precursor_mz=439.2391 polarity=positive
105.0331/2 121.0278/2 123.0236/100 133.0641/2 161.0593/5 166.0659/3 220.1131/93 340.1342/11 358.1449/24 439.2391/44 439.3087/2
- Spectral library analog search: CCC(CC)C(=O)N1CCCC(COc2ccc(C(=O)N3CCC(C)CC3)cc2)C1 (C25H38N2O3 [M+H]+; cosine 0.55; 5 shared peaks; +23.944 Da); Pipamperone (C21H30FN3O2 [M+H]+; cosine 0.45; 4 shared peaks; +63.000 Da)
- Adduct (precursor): [M+H]+
- Possible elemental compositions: C26H31FN2O3 (-0.1 ppm), C22H30N8S (+0.9 ppm), C23H35ClF4O (+1.3 ppm), C14H34N10O2S2 (+2.4 ppm), C19H28F2N8O2 (+3.4 ppm); 54 CHNOPSFCl formulas within 5 ppm
- Candidate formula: C26H31FN2O3
- Annotated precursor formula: C26H32FN2O3+
- Label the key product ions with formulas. 358.1449 C23H20NO3+, 340.1342 C20H19FNO3+, 220.1131 C13H15FNO+, 161.0593 C10H9O2+, 123.0236 C7H4FO+
- Degrees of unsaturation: 12
- Proposed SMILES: CC1CCN(C(=O)c2ccc(OCC3CCCN(C(=O)c4ccccc4F)C3)cc2)CC1
- What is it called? 1-(2-FLUOROBENZOYL)-3-{[4-(4-METHYLPIPERIDINE-1-CARBONYL)PHENOXY]METHYL}PIPERIDINE
- MS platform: Orbitrap ID-X
- Energy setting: NCE 20/30/60 merged
